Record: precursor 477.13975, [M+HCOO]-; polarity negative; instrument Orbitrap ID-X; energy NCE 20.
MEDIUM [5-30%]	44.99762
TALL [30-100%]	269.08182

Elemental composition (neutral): C22H24O9. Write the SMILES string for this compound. COc1cc(OC2OC(CO)C(O)C(O)C2O)cc2c1C(=O)CC(c1ccccc1)O2. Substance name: 5-MethoxyPinocembroside.
